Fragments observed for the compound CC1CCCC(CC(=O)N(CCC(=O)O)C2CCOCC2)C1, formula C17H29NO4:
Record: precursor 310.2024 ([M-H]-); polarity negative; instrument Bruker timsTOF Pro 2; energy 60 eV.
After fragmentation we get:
137.0961; 61 [C9H13O-] | 153.1282; 31 [C10H17O-] | 154.1220; 14 [C9H16NO-] | 172.0956; 12 [C8H14NO3-] | 180.1385; 100 [C11H18NO-]
208.1697; 5 [C13H22NO-] | 238.1822; 9 [C14H24NO2-] | 239.1850; 12
